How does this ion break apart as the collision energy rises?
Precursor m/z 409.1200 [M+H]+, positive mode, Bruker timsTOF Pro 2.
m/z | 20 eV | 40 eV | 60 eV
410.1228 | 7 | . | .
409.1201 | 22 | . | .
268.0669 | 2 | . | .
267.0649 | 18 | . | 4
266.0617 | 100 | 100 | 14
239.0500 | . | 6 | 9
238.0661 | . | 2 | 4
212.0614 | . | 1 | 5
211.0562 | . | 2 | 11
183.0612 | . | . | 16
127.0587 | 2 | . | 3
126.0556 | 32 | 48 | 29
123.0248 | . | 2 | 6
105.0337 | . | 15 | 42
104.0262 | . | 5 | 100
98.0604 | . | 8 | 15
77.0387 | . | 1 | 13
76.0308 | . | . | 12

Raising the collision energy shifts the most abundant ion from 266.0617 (C16H9FNO2+) to 104.0262 (C7H4O+).
For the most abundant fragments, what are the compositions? 266.0617 C16H9FNO2+, 105.0337 C7H5O+, 104.0262 C7H4O+, 98.0604 C5H8NO+, 77.0387 C6H5+, 76.0308 C6H4+. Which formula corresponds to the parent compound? C22H17FN2O5. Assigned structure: O=C(OCCN1C(=O)CCC1=O)c1ccccc1-c1ncc(-c2ccc(F)cc2)o1.
